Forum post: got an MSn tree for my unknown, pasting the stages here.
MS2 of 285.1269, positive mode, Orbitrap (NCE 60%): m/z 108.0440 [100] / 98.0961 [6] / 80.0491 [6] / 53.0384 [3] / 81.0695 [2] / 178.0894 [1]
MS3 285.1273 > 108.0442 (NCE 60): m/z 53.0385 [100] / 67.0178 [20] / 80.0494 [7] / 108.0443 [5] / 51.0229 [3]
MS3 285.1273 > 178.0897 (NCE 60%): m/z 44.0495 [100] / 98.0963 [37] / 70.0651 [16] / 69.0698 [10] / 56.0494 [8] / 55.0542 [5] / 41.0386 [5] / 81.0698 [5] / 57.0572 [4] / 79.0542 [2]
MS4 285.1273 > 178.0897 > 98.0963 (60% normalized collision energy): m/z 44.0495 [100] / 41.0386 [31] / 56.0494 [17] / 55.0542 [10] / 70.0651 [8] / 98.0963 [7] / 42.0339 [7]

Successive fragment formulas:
C13H21N2O3S+ -(C7H15NO2S)-> C6H6NO+
C13H21N2O3S+ -(C6H5NO)-> C7H16NO2S+ -(CH4O2S)-> C6H12N+
Precursor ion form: [M+H]+. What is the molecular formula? C13H20N2O3S. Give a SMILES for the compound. Cc1[nH]ccc1C(=O)N1CCCC(S(C)(=O)=O)CC1.
